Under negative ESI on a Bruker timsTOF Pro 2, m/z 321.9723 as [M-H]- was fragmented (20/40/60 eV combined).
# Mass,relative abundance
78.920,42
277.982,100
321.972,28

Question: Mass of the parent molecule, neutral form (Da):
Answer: 322.9793
Question: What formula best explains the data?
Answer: C13H10BrNO4
Question: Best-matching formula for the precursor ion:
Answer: C13H9BrNO4-
Question: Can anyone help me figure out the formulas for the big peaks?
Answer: 277.982 C12H9BrNO2-; 78.920 Br-
Question: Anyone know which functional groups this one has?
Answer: carboxylic acid, amide, benzene ring, furan, aryl bromide
Question: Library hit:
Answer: 5-(5-bromofuran-3-amido)-2-methylbenzoic acid
Question: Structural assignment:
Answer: Cc1ccc(NC(=O)c2coc(Br)c2)cc1C(=O)O
